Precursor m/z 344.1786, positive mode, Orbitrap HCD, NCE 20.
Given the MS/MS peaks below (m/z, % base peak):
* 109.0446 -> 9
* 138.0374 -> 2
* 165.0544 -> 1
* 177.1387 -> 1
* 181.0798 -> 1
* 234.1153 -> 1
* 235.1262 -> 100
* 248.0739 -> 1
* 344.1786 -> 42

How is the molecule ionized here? [M+H]+. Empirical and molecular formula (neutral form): C19H25N3OS. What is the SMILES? Cc1cccc(OCC2CCCN(Cc3csc(C4CC4)n3)C2)n1.
